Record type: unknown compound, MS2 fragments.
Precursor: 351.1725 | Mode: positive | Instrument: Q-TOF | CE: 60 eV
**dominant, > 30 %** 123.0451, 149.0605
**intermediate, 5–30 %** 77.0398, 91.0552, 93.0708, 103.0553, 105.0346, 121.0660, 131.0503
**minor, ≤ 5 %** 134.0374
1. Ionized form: [M+H]+
2. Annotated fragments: 131.0503 C6H8FO2+, 103.0553 C5H8FO+
3. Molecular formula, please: C18H23FN2O4
4. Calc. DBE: 8
5. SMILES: O=C(C1CC(F)CN1Cc1ccc2c(c1)OCCO2)N1CCOCC1
